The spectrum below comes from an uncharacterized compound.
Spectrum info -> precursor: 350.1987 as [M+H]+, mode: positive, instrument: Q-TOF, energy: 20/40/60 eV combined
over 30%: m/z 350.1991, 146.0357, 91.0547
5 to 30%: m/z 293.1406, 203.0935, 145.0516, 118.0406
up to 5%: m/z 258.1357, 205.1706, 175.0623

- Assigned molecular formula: C20H23N5O
- Annotated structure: N1(Cc2ccccc2)CCCN(C(=O)c2cncc3nc[nH]c23)C(C)C1
